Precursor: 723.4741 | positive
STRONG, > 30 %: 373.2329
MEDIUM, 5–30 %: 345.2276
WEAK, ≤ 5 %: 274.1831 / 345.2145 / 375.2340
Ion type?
[2M+Na]+
Write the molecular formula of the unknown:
C17H30N6O2
Peak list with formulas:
373.2329 C17H30N6NaO2+
Instrument:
Bruker timsTOF Pro 2
Which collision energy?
stepped 20/40/60 eV
Collision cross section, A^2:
267.8
